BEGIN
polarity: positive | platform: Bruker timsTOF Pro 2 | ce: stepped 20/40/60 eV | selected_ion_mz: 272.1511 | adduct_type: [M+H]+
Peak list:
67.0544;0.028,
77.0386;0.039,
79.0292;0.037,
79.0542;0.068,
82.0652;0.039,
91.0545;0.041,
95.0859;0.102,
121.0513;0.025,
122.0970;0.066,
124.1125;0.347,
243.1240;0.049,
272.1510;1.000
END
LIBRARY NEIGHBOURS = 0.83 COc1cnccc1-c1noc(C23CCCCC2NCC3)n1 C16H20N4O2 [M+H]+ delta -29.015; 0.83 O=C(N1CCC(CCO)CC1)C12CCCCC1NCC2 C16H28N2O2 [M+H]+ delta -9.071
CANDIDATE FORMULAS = C14H17N5O (+1.9 ppm), C8H19F2N5O3 (-6.5 ppm), C9H23FN3O3P (-8.4 ppm); 14 CHNOPSFCl formulas within 10 ppm
FORMULA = C14H17N5O
RDBE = 9
SMILES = c1cc(-c2noc(C34CCCCC3NCC4)n2)ncn1
NAME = rac-(3aR,7aS)-3a-[3-(pyrimidin-4-yl)-1,2,4-oxadiazol-5-yl]-octahydro-1H-indole
